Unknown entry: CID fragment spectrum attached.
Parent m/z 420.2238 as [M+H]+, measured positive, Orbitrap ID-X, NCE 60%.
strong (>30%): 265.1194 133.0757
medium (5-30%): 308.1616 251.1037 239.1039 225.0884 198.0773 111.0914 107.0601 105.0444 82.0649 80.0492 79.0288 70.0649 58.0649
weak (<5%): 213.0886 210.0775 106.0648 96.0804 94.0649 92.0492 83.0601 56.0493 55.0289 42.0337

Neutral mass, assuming [M+H]+: 420.2238 - 1.0073 = 419.2165 Da.
formula_candidates=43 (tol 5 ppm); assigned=C21H25N9O; error=-4.0 ppm; rdbe=14
Product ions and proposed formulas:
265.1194 C14H13N6+, loss of C7H13N3O
239.1039 C12H11N6+, loss of C9H15N3O
105.0444 C6H5N2+, loss of C15H21N7O
80.0492 C5H6N+, loss of C16H20N8O
70.0649 C4H8N+, loss of C17H18N8O
Matched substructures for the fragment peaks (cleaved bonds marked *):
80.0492 *c1cccnc1
Identified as CC(C)c1noc(CN2CCCN(c3ccc4nnc(-c5cccnc5)n4n3)CC2)n1 (molecular formula C21H25N9O).
